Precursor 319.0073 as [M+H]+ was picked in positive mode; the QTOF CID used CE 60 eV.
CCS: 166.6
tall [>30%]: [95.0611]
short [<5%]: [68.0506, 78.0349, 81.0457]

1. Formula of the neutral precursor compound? C12H12Cl2N2O2S
2. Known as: 5-{[(2,6-dichlorophenyl)methanesulfonyl]methyl}-1-methyl-1H-pyrazole
3. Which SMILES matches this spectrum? Cn1nccc1CS(=O)(=O)Cc1c(Cl)cccc1Cl
